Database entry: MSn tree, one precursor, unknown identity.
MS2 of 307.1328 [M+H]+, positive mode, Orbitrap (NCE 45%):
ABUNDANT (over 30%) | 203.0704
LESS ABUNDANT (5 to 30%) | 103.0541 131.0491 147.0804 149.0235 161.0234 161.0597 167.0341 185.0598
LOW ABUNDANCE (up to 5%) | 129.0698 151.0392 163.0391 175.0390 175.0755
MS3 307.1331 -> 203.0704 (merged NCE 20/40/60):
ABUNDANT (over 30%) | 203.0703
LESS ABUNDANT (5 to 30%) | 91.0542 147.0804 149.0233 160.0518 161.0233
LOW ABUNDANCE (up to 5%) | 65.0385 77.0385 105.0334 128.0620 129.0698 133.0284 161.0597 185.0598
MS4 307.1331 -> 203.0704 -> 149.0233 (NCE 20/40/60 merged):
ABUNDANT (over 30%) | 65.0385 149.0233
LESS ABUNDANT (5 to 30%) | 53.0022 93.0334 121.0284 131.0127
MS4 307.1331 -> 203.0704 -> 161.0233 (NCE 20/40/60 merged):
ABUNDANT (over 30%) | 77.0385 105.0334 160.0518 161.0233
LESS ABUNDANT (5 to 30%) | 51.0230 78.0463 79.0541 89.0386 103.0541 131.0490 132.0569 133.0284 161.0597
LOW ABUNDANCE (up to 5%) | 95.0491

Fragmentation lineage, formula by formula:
C20H19O3+ -(C8H8)-> C12H11O3+ -(C4H6)-> C8H5O3+
C20H19O3+ -(C8H8)-> C12H11O3+ -(C3H6)-> C9H5O3+
1. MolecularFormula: C20H18O3
2. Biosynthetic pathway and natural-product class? Shikimates and Phenylpropanoids; Flavonoids; Chalcones
3. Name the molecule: lonchocarpin
4. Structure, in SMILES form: CC1(C)C=Cc2c(ccc(C(=O)C=Cc3ccccc3)c2O)O1
5. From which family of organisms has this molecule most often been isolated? Fabaceae
